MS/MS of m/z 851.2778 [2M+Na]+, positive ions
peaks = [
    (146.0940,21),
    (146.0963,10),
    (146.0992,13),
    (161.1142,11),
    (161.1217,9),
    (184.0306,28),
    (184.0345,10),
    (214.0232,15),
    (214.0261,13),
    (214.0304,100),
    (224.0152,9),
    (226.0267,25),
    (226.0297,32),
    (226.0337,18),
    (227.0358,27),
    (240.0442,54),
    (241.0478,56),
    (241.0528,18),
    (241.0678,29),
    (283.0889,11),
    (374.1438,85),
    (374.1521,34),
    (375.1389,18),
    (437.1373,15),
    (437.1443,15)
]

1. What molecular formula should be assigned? C22H26N2O2S2
2. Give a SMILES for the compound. CCN(CCNC(=O)c1sc2ccccc2c1CS(C)=O)c1ccccc1C
3. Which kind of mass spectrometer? Bruker timsTOF Pro 2
4. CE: 60 eV
5. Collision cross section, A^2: 286.2
